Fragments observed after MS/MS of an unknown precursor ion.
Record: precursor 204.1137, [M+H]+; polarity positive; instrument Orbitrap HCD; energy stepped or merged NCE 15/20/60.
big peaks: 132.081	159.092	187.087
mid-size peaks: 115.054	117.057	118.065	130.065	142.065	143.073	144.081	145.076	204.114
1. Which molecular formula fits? C11H13N3O
2. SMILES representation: c1[nH]c2ccccc2c1CC(N)C(N)=O
3. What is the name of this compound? L-Tryptophanamide
